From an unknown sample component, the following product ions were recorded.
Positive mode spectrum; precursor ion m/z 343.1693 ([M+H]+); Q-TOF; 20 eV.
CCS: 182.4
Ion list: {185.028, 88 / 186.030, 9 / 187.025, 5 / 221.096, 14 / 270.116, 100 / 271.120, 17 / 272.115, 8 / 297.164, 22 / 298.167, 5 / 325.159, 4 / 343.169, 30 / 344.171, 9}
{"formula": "C16H26N2O4S", "smiles": "CCOc1ccc(S(=O)(=O)NC(CC(C)C)C(=O)N(C)C)cc1", "name": "2-(4-ethoxybenzenesulfonamido)-N,N,4-trimethylpentanamide"}
